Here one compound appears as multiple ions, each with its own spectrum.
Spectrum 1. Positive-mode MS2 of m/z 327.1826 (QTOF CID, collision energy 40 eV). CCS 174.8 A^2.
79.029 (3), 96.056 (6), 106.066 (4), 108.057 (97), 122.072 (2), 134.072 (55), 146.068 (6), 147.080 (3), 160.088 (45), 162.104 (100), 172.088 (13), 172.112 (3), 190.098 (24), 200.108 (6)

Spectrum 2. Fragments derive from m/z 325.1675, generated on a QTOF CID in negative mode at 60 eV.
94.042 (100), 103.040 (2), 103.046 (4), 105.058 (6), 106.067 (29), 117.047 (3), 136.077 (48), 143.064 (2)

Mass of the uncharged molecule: 326.1753 from 327.1826 as [M+H]+, 326.1748 from 325.1675 as [M-H]-.
formula: C18H22N4O2
fragments: from the [M+H]+ precursor, 190.098 C10H12N3O+, 162.104 C9H12N3+, 160.088 C9H10N3+, 134.072 C7H8N3+, 108.057 C5H6N3+
smiles: COCc1cccc(NC(=O)C2CCN(c3ncccn3)CC2)c1
